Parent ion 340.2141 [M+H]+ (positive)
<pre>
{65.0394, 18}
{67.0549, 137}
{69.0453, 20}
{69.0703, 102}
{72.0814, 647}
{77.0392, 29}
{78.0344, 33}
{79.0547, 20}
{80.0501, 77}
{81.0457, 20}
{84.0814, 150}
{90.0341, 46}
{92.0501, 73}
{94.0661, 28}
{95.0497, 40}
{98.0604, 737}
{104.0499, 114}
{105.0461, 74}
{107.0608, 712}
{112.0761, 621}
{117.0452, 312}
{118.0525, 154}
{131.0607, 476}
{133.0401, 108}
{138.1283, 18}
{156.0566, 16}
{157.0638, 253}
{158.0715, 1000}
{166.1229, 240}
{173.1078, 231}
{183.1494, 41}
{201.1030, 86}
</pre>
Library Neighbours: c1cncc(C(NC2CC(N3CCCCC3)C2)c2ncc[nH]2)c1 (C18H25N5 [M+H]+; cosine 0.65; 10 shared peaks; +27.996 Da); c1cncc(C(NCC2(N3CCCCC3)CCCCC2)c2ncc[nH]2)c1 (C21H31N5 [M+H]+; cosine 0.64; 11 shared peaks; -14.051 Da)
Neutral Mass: 339.2059
Candidate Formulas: C16H34FNOS2 (+0.7 ppm), C19H25N5O (+2.7 ppm), C15H30FNO6 (+3.3 ppm), C15H31ClFN3O2 (-6.1 ppm), C13H30ClN5O3 (+9.2 ppm); 21 CHNOPSFCl formulas within 10 ppm
Formula: C19H25N5O
Precursor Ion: C19H26N5O+
Fragments: 158.0715 C9H8N3+; 107.0608 C6H7N2+; 98.0604 C5H8NO+
Smiles: O=C(C1CCC(NC(c2cccnc2)c2ncc[nH]2)C1)N1CCCC1
Instrument: Bruker timsTOF Pro 2
Collision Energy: 60 eV
Ccs: 185.3
